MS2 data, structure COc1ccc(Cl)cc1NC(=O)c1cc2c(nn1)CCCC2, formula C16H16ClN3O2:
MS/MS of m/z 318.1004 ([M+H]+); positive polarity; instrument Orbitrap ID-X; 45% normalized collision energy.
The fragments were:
79.054 33 C6H7+
103.054 20
105.069 100
133.076 15 C8H9N2+
179.081 23
275.082 21
300.090 32 C16H15ClN3O+
318.100 14 C16H17ClN3O2+
